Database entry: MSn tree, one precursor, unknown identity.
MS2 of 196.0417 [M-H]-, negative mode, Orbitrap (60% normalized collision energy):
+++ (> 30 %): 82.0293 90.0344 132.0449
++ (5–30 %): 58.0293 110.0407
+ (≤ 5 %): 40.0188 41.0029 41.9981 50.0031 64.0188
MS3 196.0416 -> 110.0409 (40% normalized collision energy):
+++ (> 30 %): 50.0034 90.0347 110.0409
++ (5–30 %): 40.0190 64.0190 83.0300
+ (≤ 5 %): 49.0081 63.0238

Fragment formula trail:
C9H7FNO3- -(C3H2O3)-> C6H5FN-
Question: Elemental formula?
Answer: C9H8FNO3
Question: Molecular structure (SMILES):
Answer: CC(=O)Nc1ccc(F)c(C(=O)O)c1
Question: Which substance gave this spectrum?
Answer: 5-acetamido-2-fluorobenzoic acid
